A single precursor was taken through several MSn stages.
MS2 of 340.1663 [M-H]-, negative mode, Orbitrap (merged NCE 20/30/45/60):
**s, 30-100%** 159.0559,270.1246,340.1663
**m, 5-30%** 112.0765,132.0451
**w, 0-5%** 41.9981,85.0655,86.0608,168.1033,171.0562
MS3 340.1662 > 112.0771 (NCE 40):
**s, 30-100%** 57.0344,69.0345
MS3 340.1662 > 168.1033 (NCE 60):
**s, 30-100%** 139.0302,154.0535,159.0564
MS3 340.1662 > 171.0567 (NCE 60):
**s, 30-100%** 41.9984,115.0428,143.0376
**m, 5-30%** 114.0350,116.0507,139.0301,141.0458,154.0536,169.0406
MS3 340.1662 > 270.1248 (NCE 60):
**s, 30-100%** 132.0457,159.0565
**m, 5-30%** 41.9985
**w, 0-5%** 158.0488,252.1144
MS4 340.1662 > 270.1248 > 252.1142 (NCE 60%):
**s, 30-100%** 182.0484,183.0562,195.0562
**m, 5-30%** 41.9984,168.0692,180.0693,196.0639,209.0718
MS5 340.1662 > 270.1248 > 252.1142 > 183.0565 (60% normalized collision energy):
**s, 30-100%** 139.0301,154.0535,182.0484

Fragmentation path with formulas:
C19H22N3O3- -(C13H12N2O2)-> C6H10NO-
C19H22N3O3- -(C10H8N2O)-> C9H14NO2-
C19H22N3O3- -(C9H15NO2)-> C10H7N2O-
C19H22N3O3- -(C4H6O)-> C15H16N3O2- -(H2O)-> C15H14N3O- -(C4H7N)-> C11H7N2O-
Formula: C19H23N3O3
Smiles: C1C(C(=O)Nc2cccc3c(=O)[nH]ccc23)CCCN1C(=O)CCC
